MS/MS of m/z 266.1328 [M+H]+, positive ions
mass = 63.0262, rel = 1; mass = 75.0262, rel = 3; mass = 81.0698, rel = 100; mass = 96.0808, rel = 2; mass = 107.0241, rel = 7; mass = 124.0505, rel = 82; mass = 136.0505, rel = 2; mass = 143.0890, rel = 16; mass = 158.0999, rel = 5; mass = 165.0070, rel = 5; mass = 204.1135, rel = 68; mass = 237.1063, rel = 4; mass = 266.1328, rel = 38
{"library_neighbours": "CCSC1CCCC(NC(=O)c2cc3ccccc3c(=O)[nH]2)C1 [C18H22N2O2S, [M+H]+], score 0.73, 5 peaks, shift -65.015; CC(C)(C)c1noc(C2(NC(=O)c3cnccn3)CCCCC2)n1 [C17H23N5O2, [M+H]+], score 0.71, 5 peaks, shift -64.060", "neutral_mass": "265.1249", "candidate_formulas": "C10H20FN3O2S (-1.9 ppm), C13H19N3OS (+2.4 ppm), C11H24NO2PS (-3.8 ppm), C18H16FN (-4.4 ppm); 9 CHNOPSFCl formulas within 5 ppm", "formula": "C13H19N3OS", "fragments": "204.1135 C11H14N3O+, 124.0505 C5H6N3O+, 81.0698 C6H9+", "smiles": "CCSC1CCCC(NC(=O)c2cncnc2)C1", "instrument": "Orbitrap ID-X", "collision_energy": "NCE 20"}
